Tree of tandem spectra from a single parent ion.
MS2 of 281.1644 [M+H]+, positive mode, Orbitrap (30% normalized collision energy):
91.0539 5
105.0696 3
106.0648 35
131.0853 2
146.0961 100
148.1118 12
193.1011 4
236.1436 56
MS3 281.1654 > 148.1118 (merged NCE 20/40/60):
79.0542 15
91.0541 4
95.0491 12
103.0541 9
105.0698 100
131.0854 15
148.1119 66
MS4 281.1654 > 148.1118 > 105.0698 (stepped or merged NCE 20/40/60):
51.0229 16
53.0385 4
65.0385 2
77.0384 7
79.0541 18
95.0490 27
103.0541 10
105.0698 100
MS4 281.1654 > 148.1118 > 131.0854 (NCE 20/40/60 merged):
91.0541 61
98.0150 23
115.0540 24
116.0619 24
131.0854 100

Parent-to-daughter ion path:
C18H21N2O+ -(C8H7NO)-> C10H14N+ -(C2H5N)-> C8H9+
C18H21N2O+ -(C8H7NO)-> C10H14N+ -(H3N)-> C10H11+
1. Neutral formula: C18H20N2O
2. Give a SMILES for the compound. NC(C(=O)N1CCCc2ccccc2C1)c1ccccc1
